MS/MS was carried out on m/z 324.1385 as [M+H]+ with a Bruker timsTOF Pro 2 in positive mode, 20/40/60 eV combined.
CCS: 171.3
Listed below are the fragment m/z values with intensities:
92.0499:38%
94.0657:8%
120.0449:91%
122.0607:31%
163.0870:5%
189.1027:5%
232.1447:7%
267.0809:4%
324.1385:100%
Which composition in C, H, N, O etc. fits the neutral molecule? C15H21N3O3S
Suggested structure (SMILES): Cc1ccc(C(=O)N2CCN(C3CCS(=O)(=O)C3)CC2)cn1
